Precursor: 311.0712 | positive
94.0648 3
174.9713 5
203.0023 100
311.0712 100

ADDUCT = [M+H]+
FORMULA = C15H16Cl2N2O
RDBE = 8
SMILES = CCOc1c(Cl)cc(Cl)cc1CNCc1cccnc1
INSTRUMENT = Orbitrap ID-X
COLLISION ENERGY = NCE 15
